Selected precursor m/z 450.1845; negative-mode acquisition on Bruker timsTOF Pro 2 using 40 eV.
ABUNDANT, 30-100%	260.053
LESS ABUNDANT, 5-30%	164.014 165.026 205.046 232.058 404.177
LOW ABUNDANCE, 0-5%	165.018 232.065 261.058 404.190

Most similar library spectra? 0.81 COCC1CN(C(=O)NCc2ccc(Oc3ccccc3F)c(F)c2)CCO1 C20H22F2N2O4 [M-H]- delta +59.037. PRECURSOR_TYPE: [M+HCOO]-. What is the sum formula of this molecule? C21H25F2N3O3. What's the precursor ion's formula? C22H26F2N3O5-. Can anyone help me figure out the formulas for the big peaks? 404.177 C21H24F2N3O3-; 260.053 C14H8F2NO2-; 232.058 C13H8F2NO-. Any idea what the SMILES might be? CC(O)CN1CCN(C(=O)NCc2ccc(Oc3ccccc3F)c(F)c2)CC1.
